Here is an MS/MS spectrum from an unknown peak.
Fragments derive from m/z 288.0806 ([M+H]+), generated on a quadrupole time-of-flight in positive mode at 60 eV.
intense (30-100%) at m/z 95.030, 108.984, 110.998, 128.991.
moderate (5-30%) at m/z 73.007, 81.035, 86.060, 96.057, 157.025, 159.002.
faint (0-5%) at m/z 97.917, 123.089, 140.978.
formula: C13H15ClFNO3
smiles: CC1(CO)CN(C(=O)COc2ccc(F)c(Cl)c2)C1
name: 2-(3-chloro-4-fluorophenoxy)-1-[3-(hydroxymethyl)-3-methylazetidin-1-yl]ethan-1-one
